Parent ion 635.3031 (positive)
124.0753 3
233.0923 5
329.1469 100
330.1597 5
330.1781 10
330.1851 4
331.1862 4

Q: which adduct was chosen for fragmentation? [2M+Na]+. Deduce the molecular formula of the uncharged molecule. C16H22N2O4. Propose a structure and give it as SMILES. CCC1CN(C(=O)NCc2ccc3c(c2)OCCO3)CCO1. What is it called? N-[(2,3-dihydro-1,4-benzodioxin-6-yl)methyl]-2-ethylmorpholine-4-carboxamide. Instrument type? Bruker timsTOF Pro 2. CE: stepped 20/40/60 eV. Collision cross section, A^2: 242.2.
